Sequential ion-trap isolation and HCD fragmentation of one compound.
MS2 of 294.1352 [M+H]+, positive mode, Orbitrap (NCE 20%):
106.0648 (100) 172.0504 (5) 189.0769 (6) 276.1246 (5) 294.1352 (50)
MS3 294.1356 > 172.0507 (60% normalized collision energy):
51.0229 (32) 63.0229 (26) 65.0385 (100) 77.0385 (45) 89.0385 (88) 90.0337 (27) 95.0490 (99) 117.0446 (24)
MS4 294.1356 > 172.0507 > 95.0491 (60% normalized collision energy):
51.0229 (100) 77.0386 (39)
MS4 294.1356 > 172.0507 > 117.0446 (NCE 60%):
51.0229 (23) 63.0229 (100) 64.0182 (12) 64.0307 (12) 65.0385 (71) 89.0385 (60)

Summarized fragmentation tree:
C16H16N5O+ -(C7H10N2)-> C9H6N3O+ -(C2HNO)-> C7H5N2+
- Deduce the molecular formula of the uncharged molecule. C16H15N5O
- Give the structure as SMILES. CC(NC(=O)c1cnn(-c2ccccc2)n1)c1ccccn1
